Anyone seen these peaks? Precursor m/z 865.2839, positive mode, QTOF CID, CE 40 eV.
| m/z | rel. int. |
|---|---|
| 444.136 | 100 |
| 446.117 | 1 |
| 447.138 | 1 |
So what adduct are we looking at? [2M+Na]+. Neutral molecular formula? C23H23N3O3S.
